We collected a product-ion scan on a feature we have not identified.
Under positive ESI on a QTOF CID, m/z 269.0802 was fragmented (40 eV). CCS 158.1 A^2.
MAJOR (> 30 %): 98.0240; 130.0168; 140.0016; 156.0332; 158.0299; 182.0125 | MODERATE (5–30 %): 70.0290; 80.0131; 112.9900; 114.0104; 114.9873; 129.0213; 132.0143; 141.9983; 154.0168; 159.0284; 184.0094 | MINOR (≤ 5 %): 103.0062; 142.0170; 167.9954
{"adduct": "[M+H]+", "fragments": "156.0332 C6H7ClN3+; 140.0016 C5H3ClN3+; 98.0240 C4H4NO2+", "formula": "C11H13ClN4O2", "groups": "imide, pyrimidine, aryl chloride", "smiles": "CC(C)N1C(=O)CC(Nc2ncc(Cl)cn2)C1=O"}
